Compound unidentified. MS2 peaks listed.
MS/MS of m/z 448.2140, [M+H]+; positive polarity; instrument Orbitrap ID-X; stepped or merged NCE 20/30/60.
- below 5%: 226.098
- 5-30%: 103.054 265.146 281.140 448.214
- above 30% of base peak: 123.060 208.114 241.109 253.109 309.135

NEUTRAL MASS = 447.2071
PRECURSOR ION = C25H27FN5O2+
FRAGMENTS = 309.135 C17H17N4O2+, 253.109 C14H13N4O+, 241.109 C13H13N4O+, 208.114 C12H15FNO+, 123.060 C8H8F+, 103.054 C8H7+
FORMULA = C25H26FN5O2
RDBE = 15
GROUPS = amide; benzene ring; pyrazole; aryl fluoride
NAME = K-Ras-PDEdelta-IN-1
SMILES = Cc1ccc(-n2cc3c(C)nn(CCCC(=O)NCCc4ccc(F)cc4)c(=O)c3n2)cc1
